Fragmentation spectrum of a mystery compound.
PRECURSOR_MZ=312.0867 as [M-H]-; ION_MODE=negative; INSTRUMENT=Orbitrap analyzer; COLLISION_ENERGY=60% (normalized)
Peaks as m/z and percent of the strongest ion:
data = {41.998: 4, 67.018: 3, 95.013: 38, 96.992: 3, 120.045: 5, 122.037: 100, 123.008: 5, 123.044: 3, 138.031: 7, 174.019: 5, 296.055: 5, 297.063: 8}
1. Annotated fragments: 297.063 C16H11NO5-, 296.055 C16H10NO5-, 174.019 C9H4NO3-, 122.037 C7H6O2-, 120.045 C7H6NO-, 41.998 CNO-
2. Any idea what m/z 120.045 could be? C7H6NO-
3. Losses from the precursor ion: CH3 (a methyl radical) to 297.063
4. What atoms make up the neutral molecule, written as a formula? C17H15NO5
5. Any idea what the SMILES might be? c12cc(NC(=O)c3cc(OC)cc(OC)c3)ccc1C(=O)OC2
6. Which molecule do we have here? 3,5-dimethoxy-N-(1-oxo-1,3-dihydro-2-benzofuran-5-yl)benzamide
